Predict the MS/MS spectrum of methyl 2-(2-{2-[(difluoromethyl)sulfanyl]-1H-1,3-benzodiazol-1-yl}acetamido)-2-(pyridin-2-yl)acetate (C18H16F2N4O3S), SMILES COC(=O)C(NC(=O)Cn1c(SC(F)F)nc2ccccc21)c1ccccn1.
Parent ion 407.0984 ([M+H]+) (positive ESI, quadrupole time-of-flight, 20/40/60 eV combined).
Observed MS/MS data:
119.0613:14%, 131.0614:18%, 148.0640:14%, 163.0333:34%, 235.0990:17%, 263.0937:35%, 323.1153:100%, 407.0999:24%
CCS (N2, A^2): 191.3
